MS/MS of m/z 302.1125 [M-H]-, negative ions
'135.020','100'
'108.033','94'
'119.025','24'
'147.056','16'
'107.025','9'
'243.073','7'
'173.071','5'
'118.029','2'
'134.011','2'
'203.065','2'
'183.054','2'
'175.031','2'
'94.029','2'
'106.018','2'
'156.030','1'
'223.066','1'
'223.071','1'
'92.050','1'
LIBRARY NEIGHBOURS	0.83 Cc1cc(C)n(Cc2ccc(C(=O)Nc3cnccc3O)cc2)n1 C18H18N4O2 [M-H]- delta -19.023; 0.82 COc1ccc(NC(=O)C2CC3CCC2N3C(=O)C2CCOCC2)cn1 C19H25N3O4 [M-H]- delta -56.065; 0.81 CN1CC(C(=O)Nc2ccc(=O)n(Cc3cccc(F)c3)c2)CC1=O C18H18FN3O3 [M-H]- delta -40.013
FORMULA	C13H16F3N3O2
FRAGMENTS	243.073 C11H10F3N2O-; 173.071 C10H9N2O-; 147.056 C8H7N2O-; 135.020 C6H3N2O2-; 119.025 C6H3N2O-; 108.033 C5H4N2O-; 107.025 C5H3N2O-
SMILES	FC(F)(F)C1CCCN(C(=O)Nc2ccc(OC)nc2)C1
INSTRUMENT	Bruker timsTOF Pro 2
COLLISION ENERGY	60 eV
CCS	167.7
